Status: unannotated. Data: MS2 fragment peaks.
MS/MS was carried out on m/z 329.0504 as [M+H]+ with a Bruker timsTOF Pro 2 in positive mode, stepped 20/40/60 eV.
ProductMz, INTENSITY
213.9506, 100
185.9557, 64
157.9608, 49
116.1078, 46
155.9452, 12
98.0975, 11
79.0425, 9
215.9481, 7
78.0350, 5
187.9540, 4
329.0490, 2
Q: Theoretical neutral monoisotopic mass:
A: 328.0423
Q: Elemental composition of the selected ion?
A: C13H18BrN2O3+
Q: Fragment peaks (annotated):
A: 213.9506 C7H5BrNO2+; 185.9557 C6H5BrNO+; 157.9608 C5H5BrN+
Q: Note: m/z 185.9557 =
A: C6H5BrNO+
Q: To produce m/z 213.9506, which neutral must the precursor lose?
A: C6H13NO
Q: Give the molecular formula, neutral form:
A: C13H17BrN2O3
Q: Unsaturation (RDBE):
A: 6
Q: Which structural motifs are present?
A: amide; alcohol; pyridine; aryl bromide
Q: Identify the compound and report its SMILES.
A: O=C(Cn1cc(Br)ccc1=O)N1CCCC(O)CC1
